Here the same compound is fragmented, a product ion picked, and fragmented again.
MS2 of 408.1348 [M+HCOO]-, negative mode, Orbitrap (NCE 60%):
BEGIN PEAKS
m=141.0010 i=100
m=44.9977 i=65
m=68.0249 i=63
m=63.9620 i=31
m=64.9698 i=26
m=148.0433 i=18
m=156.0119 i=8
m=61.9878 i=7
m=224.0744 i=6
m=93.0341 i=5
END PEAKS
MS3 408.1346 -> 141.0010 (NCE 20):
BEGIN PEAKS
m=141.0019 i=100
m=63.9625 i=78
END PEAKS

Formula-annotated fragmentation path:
C17H22N5O5S- -(C11H17N5O3)-> C6H5O2S-
Molecular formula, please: C16H21N5O3S
Give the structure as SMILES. O=C(NCCn1cncn1)c1ccccc1S(=O)(=O)N1CCCCC1
